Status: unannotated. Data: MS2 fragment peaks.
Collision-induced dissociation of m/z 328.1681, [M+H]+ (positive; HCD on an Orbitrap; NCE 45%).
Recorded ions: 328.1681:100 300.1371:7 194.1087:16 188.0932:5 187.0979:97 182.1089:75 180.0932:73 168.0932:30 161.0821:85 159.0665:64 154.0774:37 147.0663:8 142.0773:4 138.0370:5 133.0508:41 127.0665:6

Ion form [M+H]+; neutral M computed as 328.1681 - 1.0073 = 327.1608.
Against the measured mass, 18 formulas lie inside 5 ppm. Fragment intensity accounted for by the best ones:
C16H18FN7 +0.2 ppm, 99%
C9H26N7O2PS +0.6 ppm, 61%
C13H19F2N7O -3.3 ppm, 98%
Formula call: C16H18FN7 | +0.2 ppm | RDBE 11
Key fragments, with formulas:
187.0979 C10H11N4+, loss of C6H8FN3
182.1089 C9H13FN3+, loss of C7H6N4
180.0932 C9H11FN3+, loss of C7H8N4
161.0821 C8H9N4+, loss of C8H10FN3
159.0665 C8H7N4+, loss of C8H12FN3
154.0774 C7H9FN3+, loss of C9H10N4
133.0508 C6H5N4+, loss of C10H14FN3
This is 2-[4-(6-ethyl-5-fluoropyrimidin-4-yl)-1,4-diazepan-1-yl]pyrimidine-4-carbonitrile (C16H18FN7): CCc1ncnc(N2CCCN(c3nccc(C#N)n3)CC2)c1F
